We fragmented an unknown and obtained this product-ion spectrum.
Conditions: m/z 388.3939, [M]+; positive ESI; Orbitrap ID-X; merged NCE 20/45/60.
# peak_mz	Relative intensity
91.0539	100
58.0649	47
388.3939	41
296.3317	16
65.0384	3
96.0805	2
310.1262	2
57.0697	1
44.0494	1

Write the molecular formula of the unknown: C27H50N+
Structural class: Phenylmethylamines
Q: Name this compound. N-Benzyldimethylstearyl ammonium
SMILES: CCCCCCCCCCCCCCCCCC[N+](C)(C)Cc1ccccc1
